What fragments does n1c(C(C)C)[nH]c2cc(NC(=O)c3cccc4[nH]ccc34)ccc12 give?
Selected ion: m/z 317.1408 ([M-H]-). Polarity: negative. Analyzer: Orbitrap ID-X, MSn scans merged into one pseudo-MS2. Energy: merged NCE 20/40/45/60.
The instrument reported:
strong (>30%): 116.0505 [C8H6N-] 158.0723 [C9H8N3-] 174.1035 [C10H12N3-] 200.0827 [C11H10N3O-] 317.1406 [C19H17N4O-]
medium (5-30%): 157.0645 [C9H7N3-] 159.0802 [C9H9N3-] 173.0959 [C10H11N3-] 184.0515 [C10H6N3O-] 185.0593 [C10H7N3O-] 301.1094 [C18H13N4O-]
weak (<5%): 131.0488 [C7H5N3-]
